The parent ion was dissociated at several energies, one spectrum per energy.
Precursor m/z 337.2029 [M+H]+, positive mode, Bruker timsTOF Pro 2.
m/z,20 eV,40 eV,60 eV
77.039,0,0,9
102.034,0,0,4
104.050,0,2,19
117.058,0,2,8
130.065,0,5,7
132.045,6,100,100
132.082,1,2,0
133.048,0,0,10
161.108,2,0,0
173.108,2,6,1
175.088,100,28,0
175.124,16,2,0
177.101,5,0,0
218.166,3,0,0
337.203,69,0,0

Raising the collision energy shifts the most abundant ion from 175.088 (C10H11N2O+) to 132.045 (C8H6NO+).
Candidate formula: C20H24N4O
Structural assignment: C(C1CCN(C)C1c1cccnc1)N(C)Cc1nc2ccccc2o1
